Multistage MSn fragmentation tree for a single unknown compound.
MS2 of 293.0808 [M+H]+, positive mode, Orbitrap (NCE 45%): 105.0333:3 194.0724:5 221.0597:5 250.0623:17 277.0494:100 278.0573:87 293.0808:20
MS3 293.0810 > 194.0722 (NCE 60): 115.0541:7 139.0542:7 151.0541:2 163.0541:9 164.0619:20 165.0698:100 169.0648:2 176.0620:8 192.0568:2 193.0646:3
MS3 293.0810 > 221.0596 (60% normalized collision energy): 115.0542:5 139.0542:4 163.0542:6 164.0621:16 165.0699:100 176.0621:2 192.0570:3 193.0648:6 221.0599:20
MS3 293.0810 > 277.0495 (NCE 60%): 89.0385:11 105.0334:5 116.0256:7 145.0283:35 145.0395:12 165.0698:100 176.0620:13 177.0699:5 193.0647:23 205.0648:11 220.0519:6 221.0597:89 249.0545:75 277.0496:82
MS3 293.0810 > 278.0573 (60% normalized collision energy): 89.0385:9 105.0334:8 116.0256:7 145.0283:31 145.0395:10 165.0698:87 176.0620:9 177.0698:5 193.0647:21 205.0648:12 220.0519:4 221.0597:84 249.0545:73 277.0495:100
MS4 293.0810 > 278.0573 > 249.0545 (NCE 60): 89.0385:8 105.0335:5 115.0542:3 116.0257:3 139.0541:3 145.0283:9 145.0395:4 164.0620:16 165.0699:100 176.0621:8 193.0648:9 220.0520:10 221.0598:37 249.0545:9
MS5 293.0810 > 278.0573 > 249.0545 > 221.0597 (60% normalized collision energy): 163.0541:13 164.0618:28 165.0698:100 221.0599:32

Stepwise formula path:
C18H13O4+ -(CH4)-> C17H9O4+
C18H13O4+ -(CH3)-> C17H10O4+ -(CHO)-> C16H9O3+ -(CO)-> C15H9O2+
Neutral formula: C18H12O4. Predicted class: Phenylpropanoids and polyketides / Flavonoids. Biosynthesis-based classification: Shikimates and Phenylpropanoids / Flavonoids / Flavonols. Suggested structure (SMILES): COc1c(-c2ccccc2)oc2c(ccc3occc32)c1=O. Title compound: Karanjin.
